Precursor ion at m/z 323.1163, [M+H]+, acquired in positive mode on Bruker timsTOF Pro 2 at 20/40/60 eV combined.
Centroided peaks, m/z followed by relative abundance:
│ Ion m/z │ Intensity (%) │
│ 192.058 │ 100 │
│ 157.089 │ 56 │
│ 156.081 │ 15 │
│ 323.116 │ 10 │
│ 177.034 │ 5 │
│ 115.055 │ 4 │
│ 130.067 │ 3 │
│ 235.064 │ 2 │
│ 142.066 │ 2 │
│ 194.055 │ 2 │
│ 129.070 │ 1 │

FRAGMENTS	192.058 C11H11ClN+, 157.089 C11H11N+, 156.081 C11H10N+, 130.067 C9H8N+, 115.055 C9H7+
FORMULA	C16H19ClN2O3
GROUPS	amide, alcohol, benzene ring, indole, aryl chloride
SMILES	Cn1cc(CCNC(=O)C2(O)CCOC2)c2ccc(Cl)cc21
